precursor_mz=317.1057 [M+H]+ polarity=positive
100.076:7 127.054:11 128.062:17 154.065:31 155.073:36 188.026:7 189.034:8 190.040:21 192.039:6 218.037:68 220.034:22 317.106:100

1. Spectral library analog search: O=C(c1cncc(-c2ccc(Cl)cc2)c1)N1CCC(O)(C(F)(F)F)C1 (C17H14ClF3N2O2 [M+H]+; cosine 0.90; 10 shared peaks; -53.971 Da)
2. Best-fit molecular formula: C17H17ClN2O2
3. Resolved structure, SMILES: CC1C(O)CCN1C(=O)c1cncc(-c2ccc(Cl)cc2)c1
4. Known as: rac-(2R,3R)-1-[5-(4-chlorophenyl)pyridine-3-carbonyl]-2-methylpyrrolidin-3-ol
5. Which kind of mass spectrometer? Bruker timsTOF Pro 2
6. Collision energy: 20/40/60 eV combined
7. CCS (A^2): 183.5
